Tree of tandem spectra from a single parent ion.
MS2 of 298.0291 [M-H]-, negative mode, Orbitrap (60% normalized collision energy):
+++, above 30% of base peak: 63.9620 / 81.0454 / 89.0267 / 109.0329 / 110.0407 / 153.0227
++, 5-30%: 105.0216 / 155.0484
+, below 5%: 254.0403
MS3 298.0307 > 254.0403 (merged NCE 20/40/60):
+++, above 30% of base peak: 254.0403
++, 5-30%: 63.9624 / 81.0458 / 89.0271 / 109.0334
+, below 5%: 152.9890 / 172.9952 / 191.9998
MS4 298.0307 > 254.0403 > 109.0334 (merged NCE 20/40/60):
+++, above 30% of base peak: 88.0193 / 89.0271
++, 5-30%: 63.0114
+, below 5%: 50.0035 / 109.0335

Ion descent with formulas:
C11H9FN3O4S- -(CO2)-> C10H9FN3O2S-
1. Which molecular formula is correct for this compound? C11H10FN3O4S
2. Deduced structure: S(=O)(=O)(Nc1ccc(C(=O)O)cc1F)c1cnn(C)c1
